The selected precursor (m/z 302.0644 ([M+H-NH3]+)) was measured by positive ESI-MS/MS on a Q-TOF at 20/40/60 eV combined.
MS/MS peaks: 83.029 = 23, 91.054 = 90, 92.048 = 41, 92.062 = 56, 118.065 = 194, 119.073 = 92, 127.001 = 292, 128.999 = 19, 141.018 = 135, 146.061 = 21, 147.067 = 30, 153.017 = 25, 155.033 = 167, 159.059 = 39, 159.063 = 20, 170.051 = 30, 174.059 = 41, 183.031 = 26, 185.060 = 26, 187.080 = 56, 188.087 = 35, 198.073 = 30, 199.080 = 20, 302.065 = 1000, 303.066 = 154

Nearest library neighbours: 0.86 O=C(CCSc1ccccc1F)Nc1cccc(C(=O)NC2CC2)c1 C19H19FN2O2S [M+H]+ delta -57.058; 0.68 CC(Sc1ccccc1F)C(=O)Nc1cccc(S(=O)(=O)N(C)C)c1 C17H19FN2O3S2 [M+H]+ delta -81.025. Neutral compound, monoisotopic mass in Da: 318.0838. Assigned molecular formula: C16H15FN2O2S. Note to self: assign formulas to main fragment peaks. 155.033 C8H8FS+, 141.018 C7H6FS+, 127.001 C6H4FS+, 119.073 C8H9N+, 118.065 C8H8N+. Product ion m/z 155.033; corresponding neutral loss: C8H5NO2. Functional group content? amide, thioether, benzene ring, aryl fluoride. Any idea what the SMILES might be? NC(=O)c1cccc(NC(=O)CCSc2ccc(F)cc2)c1.
